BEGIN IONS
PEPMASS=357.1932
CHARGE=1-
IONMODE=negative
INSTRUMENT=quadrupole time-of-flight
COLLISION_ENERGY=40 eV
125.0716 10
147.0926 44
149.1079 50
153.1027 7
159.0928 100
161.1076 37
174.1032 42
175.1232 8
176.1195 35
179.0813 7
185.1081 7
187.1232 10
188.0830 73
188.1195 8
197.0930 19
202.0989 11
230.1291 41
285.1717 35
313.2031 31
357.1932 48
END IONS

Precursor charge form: [M-H]-
Q: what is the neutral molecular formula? C19H26N4O3
Proposed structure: CC(C)c1ncc2c(n1)CCN(C(=O)C1CCC(C(=O)O)N1C1CC1)C2
